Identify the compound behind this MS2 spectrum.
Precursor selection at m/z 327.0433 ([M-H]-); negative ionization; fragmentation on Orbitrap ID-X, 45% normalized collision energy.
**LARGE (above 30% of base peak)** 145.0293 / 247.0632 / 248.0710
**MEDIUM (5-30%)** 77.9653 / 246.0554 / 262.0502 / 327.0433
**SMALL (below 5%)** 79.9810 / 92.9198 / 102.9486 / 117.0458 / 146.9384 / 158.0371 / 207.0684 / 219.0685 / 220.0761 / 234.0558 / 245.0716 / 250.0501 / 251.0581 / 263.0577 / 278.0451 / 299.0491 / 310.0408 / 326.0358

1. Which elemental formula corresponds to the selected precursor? C16H11N2O4S-
2. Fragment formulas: 248.0710 C16H10NO2-, 247.0632 C16H9NO2-, 246.0554 C16H8NO2-, 220.0761 C15H10NO-, 77.9653 NO2S-
3. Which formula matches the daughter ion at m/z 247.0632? C16H9NO2-
4. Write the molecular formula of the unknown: C16H12N2O4S
5. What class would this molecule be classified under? Naphthalenes / Naphthoquinones
6. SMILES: NS(=O)(=O)c1ccc(NC2=CC(=O)c3ccccc3C2=O)cc1
